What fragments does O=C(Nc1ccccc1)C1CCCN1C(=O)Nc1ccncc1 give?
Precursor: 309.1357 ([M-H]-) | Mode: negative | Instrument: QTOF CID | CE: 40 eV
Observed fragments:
+ [<5%]:
187.088 [C11H11N2O-]
++ [5-30%]:
161.073 [C9H9N2O-]
+++ [>30%]:
92.050 [C6H6N-]; 189.103 [C11H13N2O-]
CCS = 185.0
